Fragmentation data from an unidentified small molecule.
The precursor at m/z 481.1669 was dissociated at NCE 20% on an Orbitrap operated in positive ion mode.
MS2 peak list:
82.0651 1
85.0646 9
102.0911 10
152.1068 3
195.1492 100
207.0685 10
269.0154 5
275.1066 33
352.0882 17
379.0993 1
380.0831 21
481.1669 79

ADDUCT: [M+H]+
FORMULA: C22H29ClN4O4S
SMILES: Cc1nn(-c2ccc(Cl)cc2)c(C)c1S(=O)(=O)N1CCC(C(=O)NCC2CCCO2)CC1
NAME: 1-{[1-(4-CHLOROPHENYL)-3,5-DIMETHYL-1H-PYRAZOL-4-YL]SULFONYL}-N-[(OXOLAN-2-YL)METHYL]PIPERIDINE-4-CARBOXAMIDE
